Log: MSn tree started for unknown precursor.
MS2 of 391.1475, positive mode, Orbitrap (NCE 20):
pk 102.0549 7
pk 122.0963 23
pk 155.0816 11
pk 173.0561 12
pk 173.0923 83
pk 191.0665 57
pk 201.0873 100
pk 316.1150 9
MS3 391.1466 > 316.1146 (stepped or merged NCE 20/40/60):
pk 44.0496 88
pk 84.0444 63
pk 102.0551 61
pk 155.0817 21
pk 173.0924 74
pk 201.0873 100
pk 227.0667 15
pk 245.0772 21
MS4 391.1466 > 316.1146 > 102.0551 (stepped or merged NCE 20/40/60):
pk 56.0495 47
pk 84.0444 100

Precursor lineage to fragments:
C14H23N4O9+ -(C2H5NO2)-> C12H18N3O7+ -(C8H10N2O5)-> C4H8NO2+
1. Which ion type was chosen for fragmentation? [M+H]+
2. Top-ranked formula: C14H22N4O9
3. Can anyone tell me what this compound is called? Epitalon
4. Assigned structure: CC(N)C(=O)NC(CCC(=O)O)C(=O)NC(CC(=O)O)C(=O)NCC(=O)O
